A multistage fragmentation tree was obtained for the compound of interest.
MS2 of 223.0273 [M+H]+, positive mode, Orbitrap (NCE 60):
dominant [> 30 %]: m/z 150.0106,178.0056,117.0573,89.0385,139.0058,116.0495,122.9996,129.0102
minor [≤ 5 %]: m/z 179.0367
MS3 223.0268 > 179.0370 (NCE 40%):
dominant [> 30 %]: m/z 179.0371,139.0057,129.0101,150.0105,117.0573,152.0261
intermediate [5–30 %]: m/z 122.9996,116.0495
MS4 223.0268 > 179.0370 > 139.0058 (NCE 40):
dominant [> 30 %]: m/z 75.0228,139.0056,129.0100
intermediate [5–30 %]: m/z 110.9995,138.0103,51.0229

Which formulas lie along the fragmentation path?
C10H8ClN2O2+ -(CO2)-> C9H8ClN2+ -(C3H4)-> C6H4ClN2+
Q: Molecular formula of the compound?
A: C10H7ClN2O2
Q: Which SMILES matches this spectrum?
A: O=C(O)c1cn[nH]c1-c1ccccc1Cl
